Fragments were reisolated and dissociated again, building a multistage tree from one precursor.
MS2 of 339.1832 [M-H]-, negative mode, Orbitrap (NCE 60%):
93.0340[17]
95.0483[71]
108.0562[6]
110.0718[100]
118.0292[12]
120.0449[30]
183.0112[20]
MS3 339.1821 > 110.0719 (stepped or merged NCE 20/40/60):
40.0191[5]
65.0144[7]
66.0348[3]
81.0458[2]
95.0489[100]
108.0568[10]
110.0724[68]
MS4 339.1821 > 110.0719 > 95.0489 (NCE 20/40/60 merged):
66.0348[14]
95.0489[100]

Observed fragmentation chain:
C19H23N4O2- -(C14H15NO2)-> C5H8N3- -(CH3)-> C4H5N3-
State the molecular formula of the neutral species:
C19H24N4O2
Elucidated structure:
n1c(C)cc(NC(=O)NC2CC3(CCCC3)Oc3ccccc32)n1C
What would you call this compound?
1-{3,4-dihydrospiro[1-benzopyran-2,1'-cyclopentan]-4-yl}-3-(1,3-dimethyl-1H-pyrazol-5-yl)urea
